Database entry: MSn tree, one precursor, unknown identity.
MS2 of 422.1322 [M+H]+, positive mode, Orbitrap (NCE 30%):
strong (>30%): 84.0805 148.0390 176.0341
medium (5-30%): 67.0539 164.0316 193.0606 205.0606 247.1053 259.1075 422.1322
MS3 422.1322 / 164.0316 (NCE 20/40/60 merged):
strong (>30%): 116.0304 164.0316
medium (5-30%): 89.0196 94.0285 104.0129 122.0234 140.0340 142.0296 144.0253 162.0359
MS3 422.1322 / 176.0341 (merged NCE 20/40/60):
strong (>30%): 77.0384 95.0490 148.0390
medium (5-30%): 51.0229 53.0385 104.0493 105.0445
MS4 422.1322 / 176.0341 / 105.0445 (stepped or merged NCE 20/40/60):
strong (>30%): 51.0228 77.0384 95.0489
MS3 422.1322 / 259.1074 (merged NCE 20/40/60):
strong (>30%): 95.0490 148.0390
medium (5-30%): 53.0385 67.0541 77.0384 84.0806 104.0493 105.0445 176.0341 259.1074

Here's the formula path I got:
C20H19F3N3O4+, minus C14H14N2O3 gives C6H5F3NO+
C20H19F3N3O4+, minus C11H13F3N2O gives C9H6NO3+
C20H19F3N3O4+, minus C6H4F3NO gives C14H15N2O3+
{"formula": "C20H18F3N3O4", "smiles": "O=C(Cn1c(=O)oc2ccccc21)N1CCC(COc2cccc(C(F)(F)F)n2)C1"}
